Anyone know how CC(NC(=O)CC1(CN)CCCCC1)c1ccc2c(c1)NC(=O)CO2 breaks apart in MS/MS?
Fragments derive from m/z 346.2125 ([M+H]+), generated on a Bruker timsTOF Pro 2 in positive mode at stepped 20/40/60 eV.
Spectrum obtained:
91.055 (7) (C7H7+); 119.050 (6) (C8H7O+); 120.082 (3) (C8H10N+); 137.097 (4) (C9H13O+); 148.077 (11) (C9H10NO+); 154.123 (24) (C9H16NO+); 176.071 (100) (C10H10NO2+); 346.214 (22) (C19H28N3O3+)
